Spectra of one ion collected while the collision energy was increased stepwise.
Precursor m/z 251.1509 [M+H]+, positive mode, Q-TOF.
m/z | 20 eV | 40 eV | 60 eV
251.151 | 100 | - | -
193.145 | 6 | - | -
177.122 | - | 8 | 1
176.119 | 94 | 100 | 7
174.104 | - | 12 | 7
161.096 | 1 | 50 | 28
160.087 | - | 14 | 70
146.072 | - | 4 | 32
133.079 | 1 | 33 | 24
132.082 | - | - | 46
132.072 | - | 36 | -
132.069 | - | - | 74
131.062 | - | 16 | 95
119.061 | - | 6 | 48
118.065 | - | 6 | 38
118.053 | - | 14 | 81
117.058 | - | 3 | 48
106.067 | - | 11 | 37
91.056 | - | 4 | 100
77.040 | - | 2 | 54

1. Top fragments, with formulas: 176.119 C10H14N3+, 174.104 C10H12N3+, 160.087 C9H10N3+, 146.072 C8H8N3+, 133.079 C8H9N2+, 132.069 C8H8N2+, 131.062 C8H7N2+, 119.061 C7H7N2+
2. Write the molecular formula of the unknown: C12H18N4O2
3. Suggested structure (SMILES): CN(C)c1ccc(C2CCCN2C(=O)CO)nn1
4. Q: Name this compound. 1-{2-[6-(dimethylamino)pyridazin-3-yl]pyrrolidin-1-yl}-2-hydroxyethan-1-one
